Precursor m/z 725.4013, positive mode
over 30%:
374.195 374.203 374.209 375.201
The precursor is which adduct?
[2M+Na]+
Q: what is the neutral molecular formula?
C20H25N5O
Fragment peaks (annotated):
374.195 C20H25N5NaO+
Instrument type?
Bruker timsTOF Pro 2
Energy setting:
40 eV
CCS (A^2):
266.9
